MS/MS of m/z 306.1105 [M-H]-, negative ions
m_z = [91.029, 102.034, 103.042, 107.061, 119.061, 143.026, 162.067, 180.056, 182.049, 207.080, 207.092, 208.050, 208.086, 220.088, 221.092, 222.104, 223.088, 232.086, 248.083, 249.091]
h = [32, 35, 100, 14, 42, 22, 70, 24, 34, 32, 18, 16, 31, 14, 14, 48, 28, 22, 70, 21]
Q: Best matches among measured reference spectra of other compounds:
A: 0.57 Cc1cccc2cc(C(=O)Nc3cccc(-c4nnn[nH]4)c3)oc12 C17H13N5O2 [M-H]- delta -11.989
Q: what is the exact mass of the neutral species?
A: 307.1182
Q: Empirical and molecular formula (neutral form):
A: C15H13N7O
Q: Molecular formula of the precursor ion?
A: C15H12N7O-
Q: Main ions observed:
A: 222.104 C14H12N3-, 162.067 C8H8N3O-, 119.061 C7H7N2-, 103.042 C7H5N-, 102.034 C7H4N-
Q: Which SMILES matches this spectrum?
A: n1nnc(-c2cccc(NC(=O)c3ccnc(C4CC4)n3)c2)[nH]1
Q: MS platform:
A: Bruker timsTOF Pro 2
Q: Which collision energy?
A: 40 eV
Q: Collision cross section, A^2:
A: 194.1
